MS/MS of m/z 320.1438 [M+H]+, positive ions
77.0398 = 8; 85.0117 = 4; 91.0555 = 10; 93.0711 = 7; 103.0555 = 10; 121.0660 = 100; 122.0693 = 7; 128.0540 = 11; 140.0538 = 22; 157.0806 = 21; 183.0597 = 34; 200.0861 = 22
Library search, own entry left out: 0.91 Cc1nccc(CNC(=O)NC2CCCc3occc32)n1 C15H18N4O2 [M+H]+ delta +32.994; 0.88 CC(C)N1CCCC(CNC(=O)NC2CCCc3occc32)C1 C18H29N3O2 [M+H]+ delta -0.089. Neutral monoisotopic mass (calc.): 319.1354. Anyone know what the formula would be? C16H21N3O2S. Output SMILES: c12ccoc1CCCC2NC(=O)NCCc1csc(CC)n1. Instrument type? Bruker timsTOF Pro 2. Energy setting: 20/40/60 eV combined. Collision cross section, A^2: 177.5.
